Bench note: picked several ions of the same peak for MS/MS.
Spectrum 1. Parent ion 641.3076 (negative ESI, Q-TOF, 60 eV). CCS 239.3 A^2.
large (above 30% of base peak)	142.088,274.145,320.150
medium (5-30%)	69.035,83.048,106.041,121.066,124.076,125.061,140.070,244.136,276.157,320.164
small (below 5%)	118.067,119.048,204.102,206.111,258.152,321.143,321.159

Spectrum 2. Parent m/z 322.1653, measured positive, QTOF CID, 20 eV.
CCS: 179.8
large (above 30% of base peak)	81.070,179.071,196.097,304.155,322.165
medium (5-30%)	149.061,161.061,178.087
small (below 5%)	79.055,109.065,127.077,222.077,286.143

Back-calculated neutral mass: 321.1574 from 641.3076 as [2M-H]-, 321.1580 from 322.1653 as [M+H]+.
Give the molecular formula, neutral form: C17H23NO5. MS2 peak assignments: from the [M+H]+ precursor, 304.155 C17H22NO4+, 196.097 C10H14NO3+, 179.071 C10H11O3+, 178.087 C10H12NO2+, 81.070 C6H9+. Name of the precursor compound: 4-{2-[(4-hydroxycyclohexyl)formamido]ethyl}-3-methoxybenzoic acid. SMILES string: C(Cc1ccc(C(=O)O)cc1OC)NC(=O)C1CCC(O)CC1.
